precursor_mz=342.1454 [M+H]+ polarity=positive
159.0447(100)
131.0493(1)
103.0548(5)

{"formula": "C18H19N3O4", "smiles": "COC1CC(c2nc(C)no2)N(C(=O)c2oc3ccccc3c2C)C1", "instrument": "Bruker timsTOF Pro 2", "collision_energy": "40 eV", "ccs": "177.7"}
